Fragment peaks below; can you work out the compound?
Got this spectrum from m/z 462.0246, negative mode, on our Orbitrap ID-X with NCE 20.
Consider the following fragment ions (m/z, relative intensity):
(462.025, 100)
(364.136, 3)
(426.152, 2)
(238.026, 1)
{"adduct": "[M-H]-", "neutral_mass": "463.0337", "precursor_ion": "C21H11F3NO6S-", "formula": "C21H12F3NO6S", "rdbe": "15", "class": "Benzenoids > Anthracenes > Anthraquinones", "groups": "ketone; phenol; aniline nitrogen; sulfonamide; benzene ring; trifluoromethyl", "smiles": "O=S(=O)(Nc1ccc(C(F)(F)F)cc1)c1cc2c(c(O)c1O)C(=O)c1ccccc1C2=O"}
